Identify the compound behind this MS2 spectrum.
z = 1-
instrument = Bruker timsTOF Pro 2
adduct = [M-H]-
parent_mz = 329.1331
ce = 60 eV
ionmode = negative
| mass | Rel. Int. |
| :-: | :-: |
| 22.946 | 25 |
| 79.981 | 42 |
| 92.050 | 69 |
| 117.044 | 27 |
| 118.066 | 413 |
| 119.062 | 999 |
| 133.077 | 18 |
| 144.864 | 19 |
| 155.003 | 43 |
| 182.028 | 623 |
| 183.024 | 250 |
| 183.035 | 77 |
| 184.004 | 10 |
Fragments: 183.035 C8H9NO2S-; 182.028 C8H8NO2S-; 155.003 C6H5NO2S-; 118.066 C8H8N-; 79.981 H2NO2S-
Formula: C18H22N2O2S
Rdbe: 9
Smiles: CC(NC1CCCc2ccccc21)c1ccc(S(N)(=O)=O)cc1
